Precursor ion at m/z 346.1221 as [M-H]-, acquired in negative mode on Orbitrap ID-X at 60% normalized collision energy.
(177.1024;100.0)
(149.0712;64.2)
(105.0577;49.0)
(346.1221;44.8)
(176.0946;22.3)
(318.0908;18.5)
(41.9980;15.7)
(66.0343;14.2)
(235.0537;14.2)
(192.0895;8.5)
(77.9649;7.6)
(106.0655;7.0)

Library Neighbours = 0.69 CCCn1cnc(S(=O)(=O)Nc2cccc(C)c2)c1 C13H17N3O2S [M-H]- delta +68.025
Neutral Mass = 347.1304
Candidate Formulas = C11H22N7O2PS (+0.1 ppm), C17H21N3O3S (-2.8 ppm), C13H24ClF2NO5 (-5.0 ppm); 37 CHNOPSFCl formulas within 5 ppm
Formula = C17H21N3O3S
Fragments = 318.0908 C15H16N3O3S-; 235.0537 C11H11N2O2S-; 177.1024 C10H13N2O-; 176.0946 C10H12N2O-; 149.0712 C8H9N2O-; 105.0577 C7H7N-; 66.0343 C4H4N-; 41.9980 CNO-
Diagnostic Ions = 41.9980 = cyanate
Rdbe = 9
Name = 2-ETHYL-N-(3-METHYLPHENYL)-1-OXO-1H,2H,3H,4H,5H-PYRROLO[1,2-A][1,4]DIAZEPINE-8-SULFONAMIDE
Smiles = CCN1CCCn2cc(S(=O)(=O)Nc3cccc(C)c3)cc2C1=O
